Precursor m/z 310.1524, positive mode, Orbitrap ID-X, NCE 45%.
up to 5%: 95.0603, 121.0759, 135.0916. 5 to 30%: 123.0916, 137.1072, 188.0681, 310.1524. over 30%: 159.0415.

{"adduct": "[M+H]+", "formula": "C16H18F3N3", "smiles": "Cc1cnn(CC2CN(Cc3ccc(C(F)(F)F)cc3)C2)c1", "name": "4-methyl-1-[(1-{[4-(trifluoromethyl)phenyl]methyl}azetidin-3-yl)methyl]-1H-pyrazole"}
